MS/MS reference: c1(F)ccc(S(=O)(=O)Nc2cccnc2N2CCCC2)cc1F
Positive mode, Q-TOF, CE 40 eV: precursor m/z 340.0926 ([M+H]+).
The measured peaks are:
|peak_mz|I(rel)|
|---:|---:|
|70.066|0.12|
|94.054|0.08|
|108.069|0.56|
|119.062|0.14|
|120.057|1.00|
|120.069|0.26|
|121.077|0.72|
|134.073|0.15|
|135.080|0.20|
|145.076|0.05|
|146.084|0.03|
|163.111|0.11|
Collision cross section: 171.8
